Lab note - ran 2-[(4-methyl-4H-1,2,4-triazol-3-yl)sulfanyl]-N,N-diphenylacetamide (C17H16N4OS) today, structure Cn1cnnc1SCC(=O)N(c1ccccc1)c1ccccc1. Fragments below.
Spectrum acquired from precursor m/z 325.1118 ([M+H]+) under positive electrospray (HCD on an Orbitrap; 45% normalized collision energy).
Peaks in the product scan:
INTENSE, over 30%	128.0275 156.0223 182.0965 325.1120
MODERATE, 5 to 30%	55.0289 84.0554 91.0540 116.0274 119.0489 132.0441 164.0279 167.0730 180.0806 208.0759 210.0916 234.0578
